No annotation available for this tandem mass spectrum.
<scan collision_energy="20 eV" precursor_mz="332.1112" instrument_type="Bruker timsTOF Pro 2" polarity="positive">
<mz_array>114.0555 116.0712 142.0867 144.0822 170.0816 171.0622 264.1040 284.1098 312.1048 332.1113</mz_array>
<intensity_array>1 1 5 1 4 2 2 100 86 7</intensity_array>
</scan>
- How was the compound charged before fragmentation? [M+H]+
- Annotate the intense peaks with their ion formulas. 312.1048 C15H16F2NO4+; 284.1098 C14H16F2NO3+; 170.0816 C8H12NO3+; 142.0867 C7H12NO2+
- What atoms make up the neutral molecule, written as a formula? C15H16F3NO4
- Write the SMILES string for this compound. CC(Oc1ccccc1C(F)(F)F)C(=O)N1CCC(C(=O)O)C1
- Title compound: 1-{2-[2-(trifluoromethyl)phenoxy]propanoyl}pyrrolidine-3-carboxylic acid
